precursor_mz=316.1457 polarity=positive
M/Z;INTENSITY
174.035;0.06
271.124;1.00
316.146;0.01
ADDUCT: [M+H]+
CANDIDATE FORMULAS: C17H18FN3O2 (+0.4 ppm), C18H22NO2P (-1.2 ppm), C12H21F4N3S (-2.6 ppm), C9H25N5O3S2 (-4.6 ppm); 18 CHNOPSFCl formulas within 5 ppm
FORMULA: C17H18FN3O2
FRAGMENTS: 271.124 C16H16FN2O+; 174.035 C10H5FNO+
SMILES: NC(=O)C1(NC(=O)c2cnc3ccc(F)cc3c2)CCCCC1
INSTRUMENT: Orbitrap ID-X
COLLISION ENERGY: NCE 30%
